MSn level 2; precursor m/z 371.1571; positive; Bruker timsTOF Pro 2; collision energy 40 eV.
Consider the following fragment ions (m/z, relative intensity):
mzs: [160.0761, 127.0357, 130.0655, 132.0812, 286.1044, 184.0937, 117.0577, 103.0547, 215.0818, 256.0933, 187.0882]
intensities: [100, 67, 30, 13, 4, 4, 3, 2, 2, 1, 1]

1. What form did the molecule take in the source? [M+H]+
2. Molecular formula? C21H20F2N2O2
3. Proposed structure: COc1cccc2[nH]cc(CC(=O)N(Cc3ccc(F)cc3F)C3CC3)c12
